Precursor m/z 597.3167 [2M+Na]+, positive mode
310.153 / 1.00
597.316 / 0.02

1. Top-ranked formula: C16H21N3O2
2. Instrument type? Bruker timsTOF Pro 2
3. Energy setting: 20/40/60 eV combined
4. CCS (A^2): 244.1
